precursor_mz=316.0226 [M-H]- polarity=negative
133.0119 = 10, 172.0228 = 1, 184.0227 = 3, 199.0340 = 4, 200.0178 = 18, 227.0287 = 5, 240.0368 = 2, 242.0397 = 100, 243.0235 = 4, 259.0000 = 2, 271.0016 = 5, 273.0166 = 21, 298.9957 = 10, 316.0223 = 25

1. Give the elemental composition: C14H11N3O2S2
2. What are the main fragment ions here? 298.9957 C14H7N2O2S2-; 273.0166 C13H9N2OS2-; 271.0016 C13H7N2OS2-; 227.0287 C12H7N2OS-; 199.0340 C11H7N2S-
3. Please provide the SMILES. c1cccc(-c2csc3nc(SCC(N)=O)nc(O)c23)c1
4. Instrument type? Bruker timsTOF Pro 2
5. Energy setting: 20/40/60 eV combined
6. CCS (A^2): 245.2
